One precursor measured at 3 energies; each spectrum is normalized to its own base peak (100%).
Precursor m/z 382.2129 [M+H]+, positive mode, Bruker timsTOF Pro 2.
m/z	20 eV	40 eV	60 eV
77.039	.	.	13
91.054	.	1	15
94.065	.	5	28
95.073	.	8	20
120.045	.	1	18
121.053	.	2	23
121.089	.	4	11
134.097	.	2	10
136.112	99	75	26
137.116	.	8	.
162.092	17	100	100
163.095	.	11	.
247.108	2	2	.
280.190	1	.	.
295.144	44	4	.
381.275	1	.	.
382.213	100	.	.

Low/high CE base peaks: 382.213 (C22H28N3O3+) / 162.092 (C10H12NO+).
FORMULA	C22H27N3O3
SMILES	n1(C2CC2)c(C)cc(C(=O)Nc2cccc(C(=O)N3CCOCC3)c2C)c1C
NAME	1-cyclopropyl-2,5-dimethyl-N-[2-methyl-3-(morpholine-4-carbonyl)phenyl]-1H-pyrrole-3-carboxamide
